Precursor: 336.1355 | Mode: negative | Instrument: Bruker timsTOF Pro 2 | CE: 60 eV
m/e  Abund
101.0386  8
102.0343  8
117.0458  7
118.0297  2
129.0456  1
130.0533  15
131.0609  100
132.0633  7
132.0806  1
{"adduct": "[M-H]-", "neutral_mass": "337.1426", "candidate_formulas": "C19H19N3O3 (+0.4 ppm), C13H21F2N3O5 (-6.4 ppm), C16H29Cl2NS (+8.9 ppm); 51 CHNOPSFCl formulas within 10 ppm", "formula": "C19H19N3O3", "fragments": "131.0609 C8H7N2-; 130.0533 C8H6N2-; 101.0386 C8H5-", "smiles": "CC(Cc1ccc(NC(=O)Cc2n[nH]c3ccccc23)cc1)C(=O)O"}
